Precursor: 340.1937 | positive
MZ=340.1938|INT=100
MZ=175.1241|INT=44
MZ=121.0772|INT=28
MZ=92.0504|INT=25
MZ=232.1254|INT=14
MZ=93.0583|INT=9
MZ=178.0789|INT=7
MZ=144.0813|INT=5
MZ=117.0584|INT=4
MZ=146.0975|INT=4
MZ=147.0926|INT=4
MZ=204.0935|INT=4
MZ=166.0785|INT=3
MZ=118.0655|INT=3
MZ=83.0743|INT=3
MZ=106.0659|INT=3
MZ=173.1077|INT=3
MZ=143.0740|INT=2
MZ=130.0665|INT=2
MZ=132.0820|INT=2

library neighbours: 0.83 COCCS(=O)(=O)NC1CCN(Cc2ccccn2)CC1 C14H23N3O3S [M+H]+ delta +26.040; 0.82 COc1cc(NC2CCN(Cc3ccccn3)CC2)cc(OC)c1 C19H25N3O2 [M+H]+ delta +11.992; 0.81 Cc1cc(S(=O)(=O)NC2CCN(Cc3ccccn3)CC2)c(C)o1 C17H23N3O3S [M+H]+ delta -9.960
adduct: [M+H]+
formula: C19H22FN5
fragments: 232.1254 C13H15FN3+; 178.0789 C9H9FN3+; 175.1241 C11H15N2+; 121.0772 C7H9N2+; 92.0504 C6H6N+
groups: tertiary amine, benzene ring, pyridine, piperidine, imidazole, aryl fluoride
smiles: Cn1c(NC2CCN(Cc3ccccn3)CC2)nc2c(F)cccc21
instrument: Bruker timsTOF Pro 2
collision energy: 20/40/60 eV combined
ccs: 251.2
